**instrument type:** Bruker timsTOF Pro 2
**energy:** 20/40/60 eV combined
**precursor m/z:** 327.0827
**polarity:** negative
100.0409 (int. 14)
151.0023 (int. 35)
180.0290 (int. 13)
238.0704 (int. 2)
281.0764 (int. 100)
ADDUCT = [M+HCOO]-
FORMULA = C13H15FN2O2S
PRECURSOR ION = C14H16FN2O4S-
SMILES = s1c(CNC(=O)NCC(C)O)cc2cc(F)ccc12
NAME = 1-[(5-fluoro-1-benzothiophen-2-yl)methyl]-3-[(2R)-2-hydroxypropyl]urea
